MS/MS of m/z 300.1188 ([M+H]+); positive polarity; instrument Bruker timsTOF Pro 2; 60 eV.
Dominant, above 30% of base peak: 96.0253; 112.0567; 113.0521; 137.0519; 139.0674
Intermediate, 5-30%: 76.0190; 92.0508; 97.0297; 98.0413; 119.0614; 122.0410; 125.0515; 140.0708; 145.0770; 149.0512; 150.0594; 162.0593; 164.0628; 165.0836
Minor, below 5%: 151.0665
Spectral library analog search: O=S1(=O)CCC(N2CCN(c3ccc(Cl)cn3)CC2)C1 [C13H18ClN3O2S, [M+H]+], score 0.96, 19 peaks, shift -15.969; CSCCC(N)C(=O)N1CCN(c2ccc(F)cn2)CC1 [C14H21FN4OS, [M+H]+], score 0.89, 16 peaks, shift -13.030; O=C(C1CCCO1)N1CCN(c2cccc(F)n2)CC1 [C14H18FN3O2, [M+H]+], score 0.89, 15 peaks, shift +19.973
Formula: C13H18FN3O2S
What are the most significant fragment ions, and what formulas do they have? 165.0836 C9H10FN2+, 139.0674 C7H8FN2+, 137.0519 C7H6FN2+, 113.0521 C5H6FN2+, 96.0253 C5H3FN+
Name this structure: 3-[4-(3-fluoropyridin-2-yl)piperazin-1-yl]-1lambda6-thiolane-1,1-dione
Elucidated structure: O=S1(=O)CCC(N2CCN(c3ncccc3F)CC2)C1
